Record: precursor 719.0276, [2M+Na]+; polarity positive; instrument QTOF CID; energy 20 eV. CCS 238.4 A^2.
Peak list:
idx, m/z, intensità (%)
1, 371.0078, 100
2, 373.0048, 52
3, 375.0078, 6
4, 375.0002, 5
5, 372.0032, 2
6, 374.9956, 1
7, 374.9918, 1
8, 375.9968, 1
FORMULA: C15H10Cl2N4O2
